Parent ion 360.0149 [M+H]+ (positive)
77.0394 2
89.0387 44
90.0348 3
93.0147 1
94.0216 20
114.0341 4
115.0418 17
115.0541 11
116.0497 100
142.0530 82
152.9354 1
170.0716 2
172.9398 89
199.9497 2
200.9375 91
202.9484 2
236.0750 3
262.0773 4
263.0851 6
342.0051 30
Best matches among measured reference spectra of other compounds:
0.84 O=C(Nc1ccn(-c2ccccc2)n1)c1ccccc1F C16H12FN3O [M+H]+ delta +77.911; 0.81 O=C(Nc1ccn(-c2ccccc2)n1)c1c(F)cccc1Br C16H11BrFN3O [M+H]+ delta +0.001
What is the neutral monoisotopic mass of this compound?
359.0070
Identify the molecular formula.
C16H11BrFN3O
Give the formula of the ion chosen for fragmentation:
C16H12BrFN3O+
Assigned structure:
O=C(Nc1ccn(-c2ccccc2)n1)c1cc(Br)ccc1F
Instrument:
Bruker timsTOF Pro 2
Energy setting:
60 eV
CCS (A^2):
173.1
